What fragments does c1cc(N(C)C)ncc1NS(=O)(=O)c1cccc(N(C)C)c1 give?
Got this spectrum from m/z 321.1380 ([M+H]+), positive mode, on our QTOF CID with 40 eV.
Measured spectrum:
strong (>30%): 110.085 122.072 137.095
medium (5-30%): 95.061 109.077 136.088
weak (<5%): 108.069 121.089
CCS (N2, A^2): 180.7
